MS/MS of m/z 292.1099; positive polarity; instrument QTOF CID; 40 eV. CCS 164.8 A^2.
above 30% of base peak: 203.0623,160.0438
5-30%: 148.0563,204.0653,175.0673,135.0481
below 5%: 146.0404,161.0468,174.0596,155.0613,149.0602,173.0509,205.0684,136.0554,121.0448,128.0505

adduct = [M+H]+
candidate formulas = C14H14FN3O3 (+2.4 ppm), C9H15ClFN7O (+5.4 ppm), C14H17ClF3N (+8.5 ppm), C7H19F2N5OS2 (+9.3 ppm); 36 CHNOPSFCl formulas within 10 ppm
formula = C14H14FN3O3
smiles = c1c(F)ccc(-n2ccc(C(=O)N(C)CC(=O)O)n2)c1C
